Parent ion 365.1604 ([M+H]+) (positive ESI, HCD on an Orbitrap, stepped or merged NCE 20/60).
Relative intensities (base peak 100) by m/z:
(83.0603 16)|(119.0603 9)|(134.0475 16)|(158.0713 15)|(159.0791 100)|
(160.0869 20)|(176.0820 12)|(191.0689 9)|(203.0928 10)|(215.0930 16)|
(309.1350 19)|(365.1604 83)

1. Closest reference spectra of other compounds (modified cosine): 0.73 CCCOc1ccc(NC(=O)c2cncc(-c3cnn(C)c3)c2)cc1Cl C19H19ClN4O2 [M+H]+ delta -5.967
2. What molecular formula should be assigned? C20H20N4O3
3. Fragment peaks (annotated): 309.1350 C17H17N4O2+; 215.0930 C11H11N4O+; 160.0869 C9H10N3+; 159.0791 C9H9N3+; 83.0603 C4H7N2+
4. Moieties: amide, benzene ring, pyridine, imidazole
5. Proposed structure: Cc1nccn1-c1ccnc(C(=O)NCCc2ccc3c(c2)OCCO3)c1
